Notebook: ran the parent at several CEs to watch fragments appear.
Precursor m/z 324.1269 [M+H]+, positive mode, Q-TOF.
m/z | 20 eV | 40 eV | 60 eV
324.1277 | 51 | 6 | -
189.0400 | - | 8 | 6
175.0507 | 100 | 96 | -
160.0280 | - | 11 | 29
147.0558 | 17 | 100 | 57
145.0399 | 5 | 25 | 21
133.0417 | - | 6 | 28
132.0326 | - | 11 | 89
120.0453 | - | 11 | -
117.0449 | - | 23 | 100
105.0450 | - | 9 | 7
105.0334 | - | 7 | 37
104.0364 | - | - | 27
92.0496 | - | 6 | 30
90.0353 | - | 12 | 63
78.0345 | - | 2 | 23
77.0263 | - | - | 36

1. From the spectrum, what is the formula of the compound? C14H15F2N5O2
2. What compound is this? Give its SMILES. COc1ccc(C(=O)N(CC(F)F)C2CC2)cc1-n1cnnn1
